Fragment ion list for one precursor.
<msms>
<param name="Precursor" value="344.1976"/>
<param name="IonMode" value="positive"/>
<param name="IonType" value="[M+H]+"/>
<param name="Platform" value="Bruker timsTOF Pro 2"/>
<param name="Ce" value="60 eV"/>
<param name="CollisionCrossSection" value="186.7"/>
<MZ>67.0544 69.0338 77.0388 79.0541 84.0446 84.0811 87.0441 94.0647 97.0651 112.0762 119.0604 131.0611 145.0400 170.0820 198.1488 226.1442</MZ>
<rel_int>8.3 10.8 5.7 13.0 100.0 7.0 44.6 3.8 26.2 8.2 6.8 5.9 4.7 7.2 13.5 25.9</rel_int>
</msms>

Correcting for [M+H]+, the parent compound comes out at 344.1976 - 1.0073 = 343.1903 Da.
Accurate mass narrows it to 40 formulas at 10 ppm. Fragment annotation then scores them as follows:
C16H26FN3O4 -1.2 ppm, 96%
C19H25N3O3 +2.1 ppm, 100%
C13H26N7O2P +5.1 ppm, 96%
C19H25N3O3 accounts for the largest share of fragment intensity and is selected (+2.1 ppm, RDBE 9).
Top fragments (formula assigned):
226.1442 C12H20NO3+, loss of C7H6N2
198.1488 C11H20NO2+, loss of C8H6N2O
97.0651 C6H9O+, loss of C13H17N3O2
87.0441 C4H7O2+, loss of C15H19N3O
84.0446 C4H6NO+, loss of C15H20N2O2
Interpreted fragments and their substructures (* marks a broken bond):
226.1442 *CCC(=O)N1CC(C)OC2(CCOCC2)C1
97.0651 *CC1(*)CCOCC1
Record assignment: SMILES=CC1CN(C(=O)CCn2cnc3ccccc32)CC2(CCOCC2)O1; formula=C19H25N3O3
